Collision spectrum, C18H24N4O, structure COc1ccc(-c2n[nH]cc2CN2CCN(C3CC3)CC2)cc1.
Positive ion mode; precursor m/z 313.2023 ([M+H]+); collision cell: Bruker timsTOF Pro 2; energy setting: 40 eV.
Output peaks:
72.081  3.7% (C4H10N+)
98.096  9.2% (C6H12N+)
127.123  32.6% (C7H15N2+)
133.065  4.5%
140.050  6.3% (C10H6N+)
144.068  7.0% (C9H8N2+)
145.053  8.3%
156.068  4.4% (C10H8N2+)
158.061  3.7% (C10H8NO+)
160.076  27.9%
170.060  15.7% (C11H8NO+)
172.064  25.4% (C10H8N2O+)
181.134  6.5%
187.087  100.0% (C11H11N2O+)
Ion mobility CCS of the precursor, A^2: 174.3
